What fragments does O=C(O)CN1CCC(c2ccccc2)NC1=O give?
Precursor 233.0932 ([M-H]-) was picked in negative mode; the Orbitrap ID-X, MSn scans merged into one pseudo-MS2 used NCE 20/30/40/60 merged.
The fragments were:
41.9982 / 22 | 64.0191 / 2 | 91.0549 / 15 | 102.0347 / 6 | 115.0300 / 12 | 116.0502 / 12 | 118.0659 / 21 | 131.0610 / 38 | 169.0765 / 7 | 175.0510 / 17 | 189.1028 / 100 | 190.0863 / 9 | 233.0927 / 99
